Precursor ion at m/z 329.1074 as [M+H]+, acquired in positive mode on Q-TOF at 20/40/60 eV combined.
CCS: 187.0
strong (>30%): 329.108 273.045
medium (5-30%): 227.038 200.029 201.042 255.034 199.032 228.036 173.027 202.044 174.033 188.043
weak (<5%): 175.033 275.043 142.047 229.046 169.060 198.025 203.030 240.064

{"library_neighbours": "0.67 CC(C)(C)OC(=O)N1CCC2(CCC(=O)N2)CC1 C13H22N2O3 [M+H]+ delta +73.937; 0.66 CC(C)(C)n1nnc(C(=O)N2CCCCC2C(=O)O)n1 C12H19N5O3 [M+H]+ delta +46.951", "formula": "C16H16N4O2S", "fragments": "273.045 C12H9N4O2S+, 255.034 C12H7N4OS+, 227.038 C11H7N4S+", "groups": "carboxylic acid, pyridine, pyrazole, thiazole", "smiles": "CCC(C)n1ncc2c(C(=O)O)cc(C=Cc3nccs3)nc21"}
